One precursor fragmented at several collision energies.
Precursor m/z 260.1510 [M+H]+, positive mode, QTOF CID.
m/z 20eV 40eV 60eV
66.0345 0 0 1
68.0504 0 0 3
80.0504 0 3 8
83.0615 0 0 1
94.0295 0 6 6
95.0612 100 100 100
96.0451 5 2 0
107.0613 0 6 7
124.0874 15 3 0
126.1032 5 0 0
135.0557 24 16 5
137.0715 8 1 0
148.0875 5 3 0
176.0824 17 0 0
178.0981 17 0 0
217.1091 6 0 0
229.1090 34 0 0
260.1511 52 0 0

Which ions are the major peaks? 229.1090 C12H13N4O+, 178.0981 C9H12N3O+, 176.0824 C9H10N3O+, 135.0557 C7H7N2O+, 124.0874 C6H10N3+, 95.0612 C5H7N2+. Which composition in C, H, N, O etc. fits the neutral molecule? C13H17N5O. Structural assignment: Cc1ncc(C(=O)N(C)Cc2cnn(C)c2)c(C)n1.
